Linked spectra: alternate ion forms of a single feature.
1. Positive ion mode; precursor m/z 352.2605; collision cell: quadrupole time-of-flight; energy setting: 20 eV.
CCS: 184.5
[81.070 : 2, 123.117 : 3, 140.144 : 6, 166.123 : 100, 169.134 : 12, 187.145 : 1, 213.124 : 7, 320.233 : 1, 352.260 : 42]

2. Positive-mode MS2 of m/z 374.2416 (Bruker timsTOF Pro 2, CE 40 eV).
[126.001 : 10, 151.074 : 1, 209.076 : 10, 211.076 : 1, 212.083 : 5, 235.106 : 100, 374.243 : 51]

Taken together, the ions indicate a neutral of 351.2532 from 352.2605 as [M+H]+, 351.2524 from 374.2416 as [M+Na]+.
1. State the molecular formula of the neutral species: C19H33N3O3
2. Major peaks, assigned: from the [M+H]+ precursor, 213.124 C10H17N2O3+, 169.134 C9H17N2O+, 166.123 C10H16NO+, 140.144 C9H18N+
3. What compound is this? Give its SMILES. C1CN(C(=O)CCOC)CCC1NC(=O)N1C(C)CC2CCCCC21
